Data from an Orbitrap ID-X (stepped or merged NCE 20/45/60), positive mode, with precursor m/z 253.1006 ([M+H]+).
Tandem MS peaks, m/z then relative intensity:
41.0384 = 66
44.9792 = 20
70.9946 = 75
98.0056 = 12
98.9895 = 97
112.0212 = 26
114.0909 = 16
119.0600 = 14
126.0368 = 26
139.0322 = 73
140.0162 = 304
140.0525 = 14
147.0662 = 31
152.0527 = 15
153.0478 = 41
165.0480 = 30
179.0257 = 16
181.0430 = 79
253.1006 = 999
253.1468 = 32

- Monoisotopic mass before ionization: 252.0932
- Proposed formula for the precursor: C12H17N2O2S+
- What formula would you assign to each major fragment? 181.0430 C8H9N2OS+, 153.0478 C7H9N2S+, 140.0162 C6H6NOS+, 139.0322 C6H7N2S+, 41.0384 C3H5+
- What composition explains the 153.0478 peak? C7H9N2S+
- What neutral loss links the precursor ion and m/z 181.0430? C4H8O
- Formula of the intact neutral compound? C12H16N2O2S
- How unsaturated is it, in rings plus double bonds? 6
- Detected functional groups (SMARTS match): amide
- What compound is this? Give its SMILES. Cc1nsc(C)c1C(=O)N(C1CC1)C1COC1
